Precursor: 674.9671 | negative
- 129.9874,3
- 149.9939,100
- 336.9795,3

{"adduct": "[2M-H]-", "neutral_mass": "337.9874", "formula": "C10H9ClF2N4OS2", "smiles": "CC(NC(=O)Nc1nnc(C(F)F)s1)c1ccc(Cl)s1", "instrument": "Bruker timsTOF Pro 2", "collision_energy": "60 eV", "ccs": "245.1"}
